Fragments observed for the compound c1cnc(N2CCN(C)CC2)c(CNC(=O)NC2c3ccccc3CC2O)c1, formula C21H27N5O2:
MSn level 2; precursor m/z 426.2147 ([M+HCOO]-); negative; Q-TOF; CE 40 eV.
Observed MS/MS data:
130.066 100 "C9H8N-"
148.076 38 "C9H10NO-"
176.119 6 "C10H14N3-"
231.125 12 "C12H15N4O-"
362.198 54 "C21H24N5O-"
